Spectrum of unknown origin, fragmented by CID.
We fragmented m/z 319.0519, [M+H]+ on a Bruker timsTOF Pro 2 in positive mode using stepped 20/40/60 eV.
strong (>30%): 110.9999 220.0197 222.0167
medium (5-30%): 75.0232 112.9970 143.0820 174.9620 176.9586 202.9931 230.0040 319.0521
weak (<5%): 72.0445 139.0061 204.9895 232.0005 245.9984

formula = C12H15ClN2O4S
smiles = CCNC(=O)C(=O)NCCS(=O)(=O)c1ccc(Cl)cc1
